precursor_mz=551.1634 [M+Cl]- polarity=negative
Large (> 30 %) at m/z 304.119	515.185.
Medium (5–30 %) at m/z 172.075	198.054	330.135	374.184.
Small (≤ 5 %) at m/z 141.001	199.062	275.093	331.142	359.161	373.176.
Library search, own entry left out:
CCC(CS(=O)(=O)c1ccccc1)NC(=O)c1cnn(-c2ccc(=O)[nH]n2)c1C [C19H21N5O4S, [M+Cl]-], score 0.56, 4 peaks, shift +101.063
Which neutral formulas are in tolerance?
C27H28N6O3S (-0.7 ppm), C35H29FOS (+3.3 ppm), C17H32N4O14 (+4.8 ppm); 200 CHNOPSFCl formulas within 5 ppm
Based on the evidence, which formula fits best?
C27H28N6O3S
What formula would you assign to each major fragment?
515.185 C27H27N6O3S-
Losses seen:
ClH (hydrogen chloride) to 515.185
Deduced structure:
CN1CCN(c2ccc(C(=O)Nc3cc(-c4cccc(NS(=O)(=O)c5ccccc5)c4)[nH]n3)cc2)CC1
Annotated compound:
bpr1j-097
Instrument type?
Orbitrap ID-X
CE:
NCE 15/20/60 merged
